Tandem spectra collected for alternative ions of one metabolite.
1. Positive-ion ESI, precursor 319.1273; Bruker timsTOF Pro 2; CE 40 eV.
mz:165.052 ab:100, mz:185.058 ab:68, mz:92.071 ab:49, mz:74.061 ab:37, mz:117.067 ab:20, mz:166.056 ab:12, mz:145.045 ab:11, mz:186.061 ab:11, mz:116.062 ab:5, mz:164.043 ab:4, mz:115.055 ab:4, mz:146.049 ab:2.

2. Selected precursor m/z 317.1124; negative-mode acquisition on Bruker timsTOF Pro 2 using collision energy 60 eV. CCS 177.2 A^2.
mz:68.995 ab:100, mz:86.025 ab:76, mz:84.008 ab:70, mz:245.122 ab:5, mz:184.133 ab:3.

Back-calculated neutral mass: 318.1200 from 319.1273 as [M+H]+, 318.1197 from 317.1124 as [M-H]-.
FORMULA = C14H17F3N2O3
FRAGMENTS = from the [M+H]+ precursor, 185.058 C10H8F3+, 145.045 C10H6F+, 117.067 C4H9N2O2+, 92.071 C3H10NO2+, 74.061 C3H8NO+
NAME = 3-(1,3-dihydroxypropan-2-yl)-1-[1-(trifluoromethyl)-2,3-dihydro-1H-inden-1-yl]urea
SMILES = OCC(CO)NC(=O)NC1(C(F)(F)F)CCc2ccccc21
